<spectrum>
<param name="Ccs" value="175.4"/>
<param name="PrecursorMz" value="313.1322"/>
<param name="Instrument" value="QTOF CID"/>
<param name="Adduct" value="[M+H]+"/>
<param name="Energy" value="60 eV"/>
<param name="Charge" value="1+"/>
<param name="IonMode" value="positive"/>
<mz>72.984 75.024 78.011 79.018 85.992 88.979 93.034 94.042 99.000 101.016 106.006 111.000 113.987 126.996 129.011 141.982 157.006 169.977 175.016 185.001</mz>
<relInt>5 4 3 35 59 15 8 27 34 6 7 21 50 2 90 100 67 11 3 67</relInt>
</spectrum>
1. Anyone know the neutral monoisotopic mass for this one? 312.1241
2. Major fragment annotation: 185.001 C8H6ClO3+, 157.006 C7H6ClO2+, 129.011 C6H6ClO+
3. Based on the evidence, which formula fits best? C15H21ClN2O3
4. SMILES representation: CCOc1c(Cl)cc(C(=O)N2CCNCC2C)cc1OC
